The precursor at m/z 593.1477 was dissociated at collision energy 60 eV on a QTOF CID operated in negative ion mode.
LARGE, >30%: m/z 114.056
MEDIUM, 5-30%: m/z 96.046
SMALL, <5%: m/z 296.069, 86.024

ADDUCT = [2M-H]-
FORMULA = C14H16ClNO4
FRAGMENTS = 296.069 C14H15ClNO4-, 114.056 C5H8NO2-, 96.046 C5H6NO-, 86.024 C3H4NO2-
SMILES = COc1ccc(CC(=O)NC2(C(=O)O)CCC2)c(Cl)c1
